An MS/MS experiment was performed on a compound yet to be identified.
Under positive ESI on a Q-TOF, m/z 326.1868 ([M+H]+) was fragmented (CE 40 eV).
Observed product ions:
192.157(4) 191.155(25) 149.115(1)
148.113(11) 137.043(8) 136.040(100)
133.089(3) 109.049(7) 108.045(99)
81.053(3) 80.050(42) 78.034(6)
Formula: C19H23N3O2
Smiles: Cc1cccc(N2CCN(C(=O)Cn3ccccc3=O)CC2)c1C
Name: 1-{2-[4-(2,3-dimethylphenyl)piperazin-1-yl]-2-oxoethyl}-1,2-dihydropyridin-2-one
